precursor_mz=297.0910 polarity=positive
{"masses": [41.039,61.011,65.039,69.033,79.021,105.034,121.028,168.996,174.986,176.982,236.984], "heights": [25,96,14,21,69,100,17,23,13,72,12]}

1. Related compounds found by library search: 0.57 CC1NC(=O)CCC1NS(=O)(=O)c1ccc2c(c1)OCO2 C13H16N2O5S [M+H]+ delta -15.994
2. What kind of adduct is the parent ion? [M+H-H2O]+
3. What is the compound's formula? C13H18N2O5S
4. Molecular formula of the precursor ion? C13H17N2O4S+
5. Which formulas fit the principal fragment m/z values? 168.996 C7H5O3S+, 105.034 C7H5O+, 41.039 C3H5+
6. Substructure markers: 105.034 = benzoyl
7. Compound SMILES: CC(CNC(=O)c1cccc(S(=O)(=O)N(C)C)c1)C(=O)O
8. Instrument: Orbitrap ID-X
9. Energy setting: 60% (normalized)
